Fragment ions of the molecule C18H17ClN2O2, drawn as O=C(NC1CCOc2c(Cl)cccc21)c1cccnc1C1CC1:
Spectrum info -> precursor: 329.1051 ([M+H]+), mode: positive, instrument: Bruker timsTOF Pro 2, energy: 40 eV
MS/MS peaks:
(139.0316 : 100.0) "C8H8Cl+";(146.0613 : 87.6) "C9H8NO+";(167.0265 : 69.7) "C9H8ClO+";(103.0549 : 56.5) "C8H7+";(163.0877 : 49.0);(132.0578 : 38.3);(118.0659 : 35.0) "C8H8N+";(145.0768 : 15.1) "C9H9N2+".
